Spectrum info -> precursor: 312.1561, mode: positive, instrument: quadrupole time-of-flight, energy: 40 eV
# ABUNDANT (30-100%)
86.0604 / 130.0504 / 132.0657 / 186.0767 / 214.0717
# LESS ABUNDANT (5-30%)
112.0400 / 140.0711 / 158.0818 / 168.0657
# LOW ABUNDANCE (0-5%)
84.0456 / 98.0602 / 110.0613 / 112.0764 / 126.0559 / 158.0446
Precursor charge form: [M+H]+. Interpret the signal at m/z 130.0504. C5H8NO3+. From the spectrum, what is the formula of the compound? C14H21N3O5. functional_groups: carboxylic acid, amide, morpholine. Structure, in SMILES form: CC(C)(C)c1noc(CCC(=O)N2CCOC(C(=O)O)C2)n1.
